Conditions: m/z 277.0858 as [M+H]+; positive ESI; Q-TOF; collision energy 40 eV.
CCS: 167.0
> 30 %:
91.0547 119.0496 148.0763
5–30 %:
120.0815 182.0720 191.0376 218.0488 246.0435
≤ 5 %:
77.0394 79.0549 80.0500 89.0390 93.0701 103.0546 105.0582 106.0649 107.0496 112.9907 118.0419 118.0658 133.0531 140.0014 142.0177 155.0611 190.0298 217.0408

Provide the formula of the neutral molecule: C13H13ClN4O. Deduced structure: CNC(=O)c1cccc(CNc2ncncc2Cl)c1.
